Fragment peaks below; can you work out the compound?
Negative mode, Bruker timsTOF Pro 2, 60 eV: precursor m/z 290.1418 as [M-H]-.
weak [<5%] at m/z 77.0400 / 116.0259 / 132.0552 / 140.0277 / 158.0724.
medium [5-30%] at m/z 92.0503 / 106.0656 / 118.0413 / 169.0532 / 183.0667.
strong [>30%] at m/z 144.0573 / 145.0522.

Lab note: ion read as [M-H]-, so M = 290.1418 + 1.0073 = 291.1491 Da.
At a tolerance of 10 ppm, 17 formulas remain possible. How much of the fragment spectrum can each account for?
C14H18FN5O -1.6 ppm, 99%
C17H17N5 +2.3 ppm, 98%
C16H21NO4 +6.9 ppm, 99%
C14H21N5S -9.2 ppm, 99%
Result: C17H17N5 (+2.3 ppm, RDBE 12). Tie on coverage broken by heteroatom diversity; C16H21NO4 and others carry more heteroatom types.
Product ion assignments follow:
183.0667 C10H7N4-, loss of C7H9N
169.0532 C9H5N4-, loss of C8H11N
158.0724 C9H8N3-, loss of C8H8N2
145.0522 C7H5N4-, loss of C10H11N
144.0573 C8H6N3-, loss of C9H10N2
106.0656 C7H8N-, loss of C10H8N4
92.0503 C6H6N-, loss of C11H10N4
Structural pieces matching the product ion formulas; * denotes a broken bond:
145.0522 *Nc1ccc2nccnc2n1
92.0503 *N(*)c1ccccc1
What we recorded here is 1-phenyl-N-{pyrido[2,3-b]pyrazin-6-yl}pyrrolidin-3-amine, with formula C17H17N5 and SMILES c1ccc(N2CCC(Nc3ccc4nccnc4n3)C2)cc1.
